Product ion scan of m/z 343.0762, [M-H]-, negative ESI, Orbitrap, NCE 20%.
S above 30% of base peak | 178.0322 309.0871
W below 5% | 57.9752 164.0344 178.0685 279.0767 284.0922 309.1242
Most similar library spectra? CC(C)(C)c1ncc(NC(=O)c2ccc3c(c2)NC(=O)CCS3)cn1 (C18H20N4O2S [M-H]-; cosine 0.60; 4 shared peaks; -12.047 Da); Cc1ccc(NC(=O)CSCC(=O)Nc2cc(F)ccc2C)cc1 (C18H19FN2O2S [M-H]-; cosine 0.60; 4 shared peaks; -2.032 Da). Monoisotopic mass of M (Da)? 344.0831. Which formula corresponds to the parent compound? C17H16N2O4S. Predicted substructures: amide, phenol, aniline nitrogen, benzene ring. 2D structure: Cc1cc(C)c(O)c(NC(=S)NC(=O)c2ccc3c(c2)OCO3)c1.
